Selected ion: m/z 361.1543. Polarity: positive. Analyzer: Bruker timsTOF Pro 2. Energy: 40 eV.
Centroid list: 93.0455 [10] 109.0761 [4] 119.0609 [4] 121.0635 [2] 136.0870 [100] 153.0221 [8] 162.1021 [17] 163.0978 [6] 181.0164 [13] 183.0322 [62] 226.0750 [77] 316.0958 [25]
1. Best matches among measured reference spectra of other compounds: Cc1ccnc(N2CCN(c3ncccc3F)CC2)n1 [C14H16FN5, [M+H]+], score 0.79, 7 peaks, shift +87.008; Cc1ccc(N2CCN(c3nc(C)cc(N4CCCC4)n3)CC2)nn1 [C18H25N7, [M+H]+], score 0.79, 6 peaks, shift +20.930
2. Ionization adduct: [M+H]+
3. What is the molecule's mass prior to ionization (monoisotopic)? 360.1465
4. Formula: C17H21ClN6O
5. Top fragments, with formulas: 226.0750 C10H13ClN3O+, 183.0322 C8H8ClN2O+, 136.0870 C7H10N3+
6. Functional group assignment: amide; pyridine; piperazine; aryl chloride
7. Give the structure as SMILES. Cc1nccnc1N1CCN(c2ncc(C(=O)N(C)C)cc2Cl)CC1
